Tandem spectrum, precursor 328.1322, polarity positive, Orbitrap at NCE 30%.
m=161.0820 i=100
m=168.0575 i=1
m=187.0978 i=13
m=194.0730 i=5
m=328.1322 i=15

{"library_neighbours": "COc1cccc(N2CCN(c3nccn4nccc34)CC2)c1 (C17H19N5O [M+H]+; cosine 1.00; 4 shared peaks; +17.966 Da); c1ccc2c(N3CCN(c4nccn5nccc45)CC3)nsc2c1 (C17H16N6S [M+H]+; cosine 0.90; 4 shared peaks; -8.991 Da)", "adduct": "[M+H]+", "candidate_formulas": "C17H18ClN5 (-0.5 ppm), C9H22ClN7O2S (+1.5 ppm), C14H19ClFN5O (-4.0 ppm), C11H22FN3O5S (-4.6 ppm), C13H24F2NO2PS (+4.8 ppm); 24 CHNOPSFCl formulas within 5 ppm", "formula": "C17H18ClN5", "fragments": "194.0730 C11H13ClN+; 187.0978 C10H11N4+; 161.0820 C8H9N4+", "smiles": "Cc1ccc(Cl)cc1N1CCN(c2nccn3nccc23)CC1"}
